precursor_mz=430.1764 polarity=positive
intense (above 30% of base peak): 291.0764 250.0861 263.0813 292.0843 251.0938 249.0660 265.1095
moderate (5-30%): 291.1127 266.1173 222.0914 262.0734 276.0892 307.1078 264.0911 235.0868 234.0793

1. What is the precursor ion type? [M+H]+
2. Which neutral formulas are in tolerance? C25H23N3O4 (+0.6 ppm), C18H29ClN5O3P (-1.2 ppm), C13H29ClF4N5O2P (+1.8 ppm), C23H28NO5P (-3.2 ppm); 80 CHNOPSFCl formulas within 5 ppm
3. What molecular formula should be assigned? C25H23N3O4
4. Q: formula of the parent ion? C25H24N3O4+
5. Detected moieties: amide; methoxy; benzene ring; pyridine; furan
6. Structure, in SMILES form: N(N=C(C)c1ccc(C)o1)C(=O)c1cc(-c2ccc(OC)cc2OC)nc2ccccc12
7. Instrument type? Orbitrap ID-X
8. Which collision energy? NCE 60%
